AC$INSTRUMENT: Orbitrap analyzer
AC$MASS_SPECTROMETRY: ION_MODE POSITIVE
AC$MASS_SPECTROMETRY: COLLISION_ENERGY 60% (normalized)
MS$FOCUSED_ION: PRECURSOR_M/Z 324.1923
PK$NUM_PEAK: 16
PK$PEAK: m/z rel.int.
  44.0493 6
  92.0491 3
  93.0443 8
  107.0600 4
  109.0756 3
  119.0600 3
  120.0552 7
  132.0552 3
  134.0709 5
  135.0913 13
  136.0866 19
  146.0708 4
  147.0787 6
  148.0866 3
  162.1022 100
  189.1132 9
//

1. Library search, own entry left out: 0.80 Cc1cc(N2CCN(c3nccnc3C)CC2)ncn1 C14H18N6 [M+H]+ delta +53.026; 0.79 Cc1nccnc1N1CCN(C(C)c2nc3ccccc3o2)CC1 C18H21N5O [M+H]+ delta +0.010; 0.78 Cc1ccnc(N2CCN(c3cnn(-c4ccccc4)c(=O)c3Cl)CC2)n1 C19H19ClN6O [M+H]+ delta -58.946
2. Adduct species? [M+H]+
3. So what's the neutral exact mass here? 323.1858
4. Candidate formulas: C13H26FN3O5 (-1.9 ppm), C17H21N7 (-2.5 ppm), C14H30NO5P (-3.5 ppm), C15H30ClNO4 (-4.1 ppm); 13 CHNOPSFCl formulas within 5 ppm
5. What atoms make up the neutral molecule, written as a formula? C17H21N7
6. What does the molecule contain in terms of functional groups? piperazine, pyrazole, pyrimidine
7. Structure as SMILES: Cc1cc(N2CCN(c3ncncc3C)CC2)n2nc(C)cc2n1
